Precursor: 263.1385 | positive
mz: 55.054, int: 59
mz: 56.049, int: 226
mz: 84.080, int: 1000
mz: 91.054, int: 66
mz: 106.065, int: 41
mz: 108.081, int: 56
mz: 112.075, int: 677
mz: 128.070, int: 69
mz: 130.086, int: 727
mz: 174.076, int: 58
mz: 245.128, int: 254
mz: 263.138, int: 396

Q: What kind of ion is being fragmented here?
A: [M+H]+
Q: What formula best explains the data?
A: C14H18N2O3
Q: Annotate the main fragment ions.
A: 245.128 C14H17N2O2+; 130.086 C6H12NO2+; 112.075 C6H10NO+; 84.080 C5H10N+; 56.049 C3H6N+
Q: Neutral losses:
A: H2O (water) to 245.128
Q: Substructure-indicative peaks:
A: 84.080 = tetrahydropyridinium (piperidine type)
Q: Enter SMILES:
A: Cc1cccc(NC(=O)N2CCCC(C(=O)O)C2)c1
Q: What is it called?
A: 1-[(3-methylphenyl)carbamoyl]piperidine-3-carboxylic acid
Q: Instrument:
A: Orbitrap ID-X
Q: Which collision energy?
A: merged NCE 20/30/60
